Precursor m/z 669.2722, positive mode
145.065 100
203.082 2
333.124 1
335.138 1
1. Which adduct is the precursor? [2M+H]+
2. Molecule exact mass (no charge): 334.1317
3. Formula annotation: C20H18N2O3
4. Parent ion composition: C40H37N4O6+
5. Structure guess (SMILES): Cc1c(CNC(=O)C2CC(=O)Nc3ccccc32)oc2ccccc12
6. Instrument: Bruker timsTOF Pro 2
7. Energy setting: 40 eV
8. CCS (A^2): 241.5
